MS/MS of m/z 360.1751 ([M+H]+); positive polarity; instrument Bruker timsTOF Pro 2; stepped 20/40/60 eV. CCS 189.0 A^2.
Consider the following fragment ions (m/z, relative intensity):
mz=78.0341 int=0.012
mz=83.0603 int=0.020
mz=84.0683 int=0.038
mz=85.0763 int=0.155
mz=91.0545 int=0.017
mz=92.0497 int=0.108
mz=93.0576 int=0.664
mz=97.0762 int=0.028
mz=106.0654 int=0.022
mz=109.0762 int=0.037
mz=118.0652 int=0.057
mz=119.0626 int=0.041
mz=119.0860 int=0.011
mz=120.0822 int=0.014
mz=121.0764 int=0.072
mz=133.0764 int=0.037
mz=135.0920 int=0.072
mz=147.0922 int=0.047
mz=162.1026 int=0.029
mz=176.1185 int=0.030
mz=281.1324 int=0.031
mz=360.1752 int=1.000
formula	C19H25N3O2S
smiles	CC(C)c1ccc(S(=O)(=O)N2CCN(Cc3ccccn3)CC2)cc1
name	1-[4-(propan-2-yl)benzenesulfonyl]-4-[(pyridin-2-yl)methyl]piperazine
